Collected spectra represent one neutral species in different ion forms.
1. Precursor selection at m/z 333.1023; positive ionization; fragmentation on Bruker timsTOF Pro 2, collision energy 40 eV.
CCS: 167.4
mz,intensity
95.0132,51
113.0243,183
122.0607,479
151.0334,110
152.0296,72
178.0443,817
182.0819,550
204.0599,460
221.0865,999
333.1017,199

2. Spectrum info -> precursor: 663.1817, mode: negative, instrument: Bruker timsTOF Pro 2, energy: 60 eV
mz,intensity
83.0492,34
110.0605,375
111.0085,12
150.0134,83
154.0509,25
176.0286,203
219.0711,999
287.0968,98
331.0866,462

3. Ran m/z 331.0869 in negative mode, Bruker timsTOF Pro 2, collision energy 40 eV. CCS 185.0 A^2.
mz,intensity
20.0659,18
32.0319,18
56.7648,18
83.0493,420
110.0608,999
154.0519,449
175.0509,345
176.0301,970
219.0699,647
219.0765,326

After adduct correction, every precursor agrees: 332.0950 from 333.1023 as [M+H]+, 332.0945 from 663.1817 as [2M-H]-, 332.0942 from 331.0869 as [M-H]-.
{"formula": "C15H16N4O3S", "fragments": "from the [2M-H]- precursor, 219.0711 C10H11N4S-; 176.0286 C8H6N3S-; 150.0134 C6H4N3S-; 110.0605 C6H8NO-; 83.0492 C5H7O-", "smiles": "O=C(O)C1CC1C(=O)N1CCN(c2ncnc3sccc23)CC1"}
